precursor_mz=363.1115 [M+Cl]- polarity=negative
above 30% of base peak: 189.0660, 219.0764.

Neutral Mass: 328.1423
Formula: C18H20N2O4
Groups: amide; alcohol; carbamate; benzene ring
Smiles: C(CO)(NC(=O)OCc1ccccc1)C(=O)NCc1ccccc1
Instrument: Orbitrap ID-X
Collision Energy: NCE 15
